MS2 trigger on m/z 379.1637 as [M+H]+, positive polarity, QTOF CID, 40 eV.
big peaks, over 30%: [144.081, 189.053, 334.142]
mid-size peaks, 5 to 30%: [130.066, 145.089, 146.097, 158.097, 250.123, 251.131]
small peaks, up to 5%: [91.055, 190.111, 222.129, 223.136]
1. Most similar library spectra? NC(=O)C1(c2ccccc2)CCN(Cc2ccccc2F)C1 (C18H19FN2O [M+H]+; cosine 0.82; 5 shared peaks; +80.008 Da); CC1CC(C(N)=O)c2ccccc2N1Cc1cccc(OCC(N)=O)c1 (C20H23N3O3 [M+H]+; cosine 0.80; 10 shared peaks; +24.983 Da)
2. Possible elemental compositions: C20H21F3N2O2 (+2.4 ppm), C10H22F4N8OS (-2.4 ppm), C10H19F5N8O2 (+3.5 ppm); 101 CHNOPSFCl formulas within 10 ppm
3. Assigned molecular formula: C20H21F3N2O2
4. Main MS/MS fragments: 334.142 C19H19F3NO+, 189.053 C9H8F3O+, 145.089 C10H11N+
5. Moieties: amide; aniline nitrogen; benzene ring; trifluoromethyl
6. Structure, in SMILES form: c1ccc(OCC(F)(F)F)cc1CN1c2ccccc2C(C(N)=O)CC1C
